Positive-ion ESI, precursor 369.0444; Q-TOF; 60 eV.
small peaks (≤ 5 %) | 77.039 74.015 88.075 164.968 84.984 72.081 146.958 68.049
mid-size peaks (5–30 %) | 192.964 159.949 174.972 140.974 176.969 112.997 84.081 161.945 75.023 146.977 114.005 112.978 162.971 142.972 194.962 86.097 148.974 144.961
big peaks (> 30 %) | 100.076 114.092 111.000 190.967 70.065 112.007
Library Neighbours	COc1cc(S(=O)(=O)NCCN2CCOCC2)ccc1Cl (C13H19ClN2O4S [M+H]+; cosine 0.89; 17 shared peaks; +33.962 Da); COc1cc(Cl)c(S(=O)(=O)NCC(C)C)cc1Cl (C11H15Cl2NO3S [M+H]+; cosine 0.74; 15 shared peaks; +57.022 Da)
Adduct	[M+H]+
Candidate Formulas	C13H13F4N2O2PS (-0.1 ppm), C13H18Cl2N2O4S (+1.9 ppm), C17H6F6N2O (-3.6 ppm), C9H16ClF3N4O2S2 (+4.3 ppm), C10H3F3N10O3 (+8.0 ppm); 181 CHNOPSFCl formulas within 10 ppm
Formula	C13H18Cl2N2O4S
Groups	methoxy, tertiary amine, sulfonamide, benzene ring, morpholine, aryl chloride
Smiles	COc1cc(Cl)c(S(=O)(=O)NCCN2CCOCC2)cc1Cl
